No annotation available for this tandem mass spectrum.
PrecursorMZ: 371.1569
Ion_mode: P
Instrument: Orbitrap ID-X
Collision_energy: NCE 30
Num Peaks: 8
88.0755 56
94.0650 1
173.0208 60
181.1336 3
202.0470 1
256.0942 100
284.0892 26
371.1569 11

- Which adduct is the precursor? [M+H]+
- Composition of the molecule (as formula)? C18H21F3N2O3
- Deduced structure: O=C(c1cccc(C(F)(F)F)c1)N1CCC(C(=O)N2CCOCC2)CC1
